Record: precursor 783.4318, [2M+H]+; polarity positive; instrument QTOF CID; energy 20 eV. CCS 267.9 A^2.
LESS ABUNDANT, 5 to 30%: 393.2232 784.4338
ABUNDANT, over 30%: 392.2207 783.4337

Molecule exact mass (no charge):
391.2121
Identify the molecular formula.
C21H25N7O
Peak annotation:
392.2207 C21H26N7O+
